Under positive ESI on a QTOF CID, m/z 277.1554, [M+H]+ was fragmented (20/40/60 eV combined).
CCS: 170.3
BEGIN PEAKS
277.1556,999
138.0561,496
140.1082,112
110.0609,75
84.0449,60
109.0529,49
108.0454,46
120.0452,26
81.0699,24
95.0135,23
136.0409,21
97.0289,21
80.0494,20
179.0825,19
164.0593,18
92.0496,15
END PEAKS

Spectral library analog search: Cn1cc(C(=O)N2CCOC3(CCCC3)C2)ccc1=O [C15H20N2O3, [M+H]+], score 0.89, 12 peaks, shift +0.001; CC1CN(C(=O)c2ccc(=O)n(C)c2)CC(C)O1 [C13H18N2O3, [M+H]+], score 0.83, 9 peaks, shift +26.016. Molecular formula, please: C15H20N2O3. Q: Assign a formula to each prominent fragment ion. 140.1082 C8H14NO+; 138.0561 C7H8NO2+; 110.0609 C6H8NO+; 109.0529 C6H7NO+; 108.0454 C6H6NO+; 84.0449 C4H6NO+. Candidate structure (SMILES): Cn1cc(C(=O)N2CCOC3CCCCC32)ccc1=O.
